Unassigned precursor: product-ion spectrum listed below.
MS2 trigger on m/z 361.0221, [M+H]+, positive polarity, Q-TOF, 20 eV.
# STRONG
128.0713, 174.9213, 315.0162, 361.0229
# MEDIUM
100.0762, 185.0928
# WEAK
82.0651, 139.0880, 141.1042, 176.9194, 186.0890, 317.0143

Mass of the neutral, [M+H]+ basis: 361.0221 - 1.0073 = 360.0148 Da
The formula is C13H17BrN2O3S (+1.4 ppm, RDBE 6).
Fragment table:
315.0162 C12H16BrN2OS+, loss of formic acid (or H2O + CO) (CH2O2)
185.0928 C8H13N2O3+, loss of C5H5BrS
174.9213 C5H4BrS+, loss of C8H14N2O3
128.0713 C6H10NO2+, loss of C7H8BrNOS
100.0762 C5H10NO+, loss of C8H8BrNO2S
Candidate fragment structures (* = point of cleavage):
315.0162 *C1CCCN1CC(=O)N(C)Cc1cc(Br)cs1
185.0928 *N(C)C(=O)CN1CCCC1C(=O)O
174.9213 *Cc1cc(Br)cs1
128.0713 *CN1CCCC1C(=O)O
Output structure CN(Cc1cc(Br)cs1)C(=O)CN1CCCC1C(=O)O, formula C13H17BrN2O3S.
